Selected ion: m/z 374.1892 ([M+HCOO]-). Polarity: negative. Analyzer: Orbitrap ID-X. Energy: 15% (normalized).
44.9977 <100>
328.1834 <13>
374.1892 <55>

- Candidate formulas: C16H25F2N3O2 (-1.5 ppm), C9H25F2N9S (-3.6 ppm), C11H23N9O3 (-4.2 ppm), C19H27N3S (-4.8 ppm); 13 CHNOPSFCl formulas within 5 ppm
- What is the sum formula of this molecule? C16H25F2N3O2
- Molecular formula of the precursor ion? C17H26F2N3O4-
- Proposed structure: C1CC(F)(F)CCC1NC(=O)NC1CCN(C(=O)C2CC2)CC1
